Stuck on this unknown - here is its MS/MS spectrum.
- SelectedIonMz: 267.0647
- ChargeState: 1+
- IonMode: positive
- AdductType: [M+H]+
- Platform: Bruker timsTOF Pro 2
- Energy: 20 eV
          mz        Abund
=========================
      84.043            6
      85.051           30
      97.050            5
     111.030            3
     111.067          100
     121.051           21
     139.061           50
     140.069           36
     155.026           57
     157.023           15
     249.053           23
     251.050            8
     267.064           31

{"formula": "C11H11ClN4O2", "smiles": "CC(Oc1cccc(Cl)c1)C(=O)Nc1nnc[nH]1"}
